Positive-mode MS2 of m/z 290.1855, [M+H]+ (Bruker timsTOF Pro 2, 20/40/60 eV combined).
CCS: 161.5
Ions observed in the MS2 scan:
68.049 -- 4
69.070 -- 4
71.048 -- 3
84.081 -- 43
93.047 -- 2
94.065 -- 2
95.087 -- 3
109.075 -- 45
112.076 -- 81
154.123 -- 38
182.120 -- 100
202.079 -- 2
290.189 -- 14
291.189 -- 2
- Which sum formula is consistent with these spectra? C16H23N3O2
- What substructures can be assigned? amide; pyridine; piperidine
- Canonical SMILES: CC(C)C(=O)N1CCCC(C(=O)N(C)c2ccccn2)C1
